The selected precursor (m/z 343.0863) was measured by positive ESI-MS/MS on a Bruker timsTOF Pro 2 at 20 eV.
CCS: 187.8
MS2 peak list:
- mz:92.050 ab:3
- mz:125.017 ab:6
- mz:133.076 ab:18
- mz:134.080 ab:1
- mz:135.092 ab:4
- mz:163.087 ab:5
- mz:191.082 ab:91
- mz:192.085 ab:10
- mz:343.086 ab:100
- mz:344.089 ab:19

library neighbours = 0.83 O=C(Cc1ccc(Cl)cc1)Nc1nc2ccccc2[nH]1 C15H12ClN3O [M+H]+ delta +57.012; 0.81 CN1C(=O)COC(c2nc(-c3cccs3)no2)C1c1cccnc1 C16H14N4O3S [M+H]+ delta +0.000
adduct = [M+H]+
neutral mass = 342.0787
candidate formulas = C16H14N4O3S (+1.1 ppm), C11H21Cl2N4O2P (+3.2 ppm), C10H16ClF5N2O3 (+6.0 ppm), C19H16FO3P (-9.0 ppm); 103 CHNOPSFCl formulas within 10 ppm
formula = C16H14N4O3S
fragments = 191.082 C10H11N2O2+; 163.087 C9H11N2O+; 135.092 C8H11N2+; 133.076 C8H9N2+; 125.017 C5H5N2S+
rdbe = 12
smiles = CN1C(=O)COC(c2nc(-c3ccsc3)no2)C1c1cccnc1
